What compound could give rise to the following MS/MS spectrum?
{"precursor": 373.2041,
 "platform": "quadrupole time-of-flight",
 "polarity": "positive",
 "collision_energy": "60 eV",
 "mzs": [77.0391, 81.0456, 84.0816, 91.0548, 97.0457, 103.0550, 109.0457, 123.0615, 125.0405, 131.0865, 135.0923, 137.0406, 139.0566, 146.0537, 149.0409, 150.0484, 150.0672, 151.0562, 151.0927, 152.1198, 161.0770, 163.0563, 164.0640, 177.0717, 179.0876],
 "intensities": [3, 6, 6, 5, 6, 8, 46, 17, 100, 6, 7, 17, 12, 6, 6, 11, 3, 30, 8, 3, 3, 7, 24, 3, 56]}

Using [M+H]+, the arithmetic 373.2041 - 1.0073 gives 372.1968 Da for M.
Of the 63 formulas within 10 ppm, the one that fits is C20H25FN4O2 (+1.8 ppm, RDBE 10).
Key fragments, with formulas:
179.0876 C11H12FO+, loss of C9H14N4O
151.0562 C9H8FO+, loss of C11H18N4O
137.0406 C8H6FO+, loss of C12H20N4O
125.0405 C7H6FO+, loss of C13H20N4O
109.0457 C7H6F+, loss of C13H20N4O2; fluorobenzyl
Formula C20H25FN4O2 - structure c1(C2CCN(C(=O)NC3CC(C)(C)Oc4cc(F)ccc43)CC2)cn[nH]c1.
